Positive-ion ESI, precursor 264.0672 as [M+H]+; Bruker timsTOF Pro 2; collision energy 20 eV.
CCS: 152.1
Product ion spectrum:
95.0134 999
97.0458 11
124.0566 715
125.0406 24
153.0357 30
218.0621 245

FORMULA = C13H10FNO4
SMILES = O=C(NC(C(=O)O)c1ccccc1F)c1ccoc1
NAME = 2-(2-fluorophenyl)-2-[(furan-3-yl)formamido]acetic acid
